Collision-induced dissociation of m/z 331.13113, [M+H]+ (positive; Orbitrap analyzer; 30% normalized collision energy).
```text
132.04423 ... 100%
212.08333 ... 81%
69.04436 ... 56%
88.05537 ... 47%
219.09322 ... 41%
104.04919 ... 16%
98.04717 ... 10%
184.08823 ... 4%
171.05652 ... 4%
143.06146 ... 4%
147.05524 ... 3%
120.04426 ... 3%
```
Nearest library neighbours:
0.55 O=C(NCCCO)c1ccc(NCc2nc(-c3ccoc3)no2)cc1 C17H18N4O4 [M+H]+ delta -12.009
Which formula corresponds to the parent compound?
C15H15FN6O2
Main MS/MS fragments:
212.08333 C9H11FN3O2+, 88.05537 C4H7FN+, 69.04436 C3H5N2+
Note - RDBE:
11
Identify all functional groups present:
amide; benzene ring; pyrrolidine
Molecular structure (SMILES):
Cc1noc(C2CC(F)CN2C(=O)Cn2nnc3ccccc32)n1
